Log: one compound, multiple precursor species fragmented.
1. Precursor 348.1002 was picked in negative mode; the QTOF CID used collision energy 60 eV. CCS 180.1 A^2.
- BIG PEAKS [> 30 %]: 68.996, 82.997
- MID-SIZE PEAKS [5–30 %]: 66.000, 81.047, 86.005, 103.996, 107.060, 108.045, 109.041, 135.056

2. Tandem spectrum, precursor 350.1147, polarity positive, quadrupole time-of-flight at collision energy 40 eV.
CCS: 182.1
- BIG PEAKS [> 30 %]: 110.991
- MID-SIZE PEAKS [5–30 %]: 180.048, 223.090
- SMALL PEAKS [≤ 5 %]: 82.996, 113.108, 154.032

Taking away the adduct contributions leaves 349.1075 from 348.1002 as [M-H]-; 349.1074 from 350.1147 as [M+H]+.
Question: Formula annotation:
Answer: C14H18F3N3O2S
Question: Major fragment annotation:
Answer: from the [M+H]+ precursor, 223.090 C11H15N2OS+, 180.048 C9H10NOS+, 154.032 C7H8NOS+
Question: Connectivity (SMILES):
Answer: CC(C(=O)NCC(F)(F)F)N1CCN(C(=O)c2ccsc2)CC1
